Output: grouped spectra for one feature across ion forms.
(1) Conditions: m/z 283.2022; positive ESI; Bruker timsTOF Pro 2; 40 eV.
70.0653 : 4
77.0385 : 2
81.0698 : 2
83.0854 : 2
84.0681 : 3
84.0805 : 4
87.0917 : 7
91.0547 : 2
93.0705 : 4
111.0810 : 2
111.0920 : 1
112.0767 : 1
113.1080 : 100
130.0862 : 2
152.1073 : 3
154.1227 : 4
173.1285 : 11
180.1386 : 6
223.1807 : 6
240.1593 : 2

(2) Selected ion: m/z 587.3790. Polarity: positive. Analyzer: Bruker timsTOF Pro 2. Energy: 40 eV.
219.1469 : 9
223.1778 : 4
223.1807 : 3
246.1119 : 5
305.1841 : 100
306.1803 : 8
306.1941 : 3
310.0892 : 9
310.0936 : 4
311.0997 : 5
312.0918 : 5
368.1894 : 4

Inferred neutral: 282.1949 from 283.2022 as [M+H]+; 282.1949 from 587.3790 as [2M+Na]+
FORMULA	C15H26N2O3
FRAGMENTS	from the [M+H]+ precursor, 223.1807 C13H23N2O+, 180.1386 C11H18NO+, 173.1285 C8H17N2O2+, 113.1080 C6H13N2+, 87.0917 C4H11N2+
SMILES	CC(CC(=O)O)N1CCN(C(=O)CCC2CCC2)CC1
NAME	3-[4-(3-cyclobutylpropanoyl)piperazin-1-yl]butanoic acid
